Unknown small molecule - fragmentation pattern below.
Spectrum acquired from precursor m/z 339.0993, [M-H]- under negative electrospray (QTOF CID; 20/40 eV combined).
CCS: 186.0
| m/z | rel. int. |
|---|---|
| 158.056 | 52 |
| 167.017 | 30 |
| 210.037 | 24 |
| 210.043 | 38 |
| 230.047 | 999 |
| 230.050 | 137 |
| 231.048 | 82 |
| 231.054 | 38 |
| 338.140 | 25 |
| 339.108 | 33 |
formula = C16H18F2N2O2S
groups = amide; thioether; benzene ring; aryl fluoride
name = N-[1-(3,4-difluorophenyl)ethyl]-2-{[(3,5-dimethyl-1,2-oxazol-4-yl)methyl]sulfanyl}acetamide
smiles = C(=O)(CSCc1c(C)noc1C)NC(C)c1ccc(F)c(F)c1
